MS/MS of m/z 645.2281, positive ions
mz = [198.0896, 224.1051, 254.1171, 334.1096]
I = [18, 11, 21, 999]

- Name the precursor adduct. [2M+Na]+
- What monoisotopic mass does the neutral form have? 311.1191
- Predicted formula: C15H21NO4S
- Which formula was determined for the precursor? C30H42N2NaO8S2+
- Enter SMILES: c12c(OC)ccc(C)c1CCCN2C(=O)C(C)S(C)(=O)=O
- Common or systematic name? 2-methanesulfonyl-1-(8-methoxy-5-methyl-1,2,3,4-tetrahydroquinolin-1-yl)propan-1-one
- MS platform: Bruker timsTOF Pro 2
- Which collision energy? 20/40/60 eV combined
- CCS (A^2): 248.8
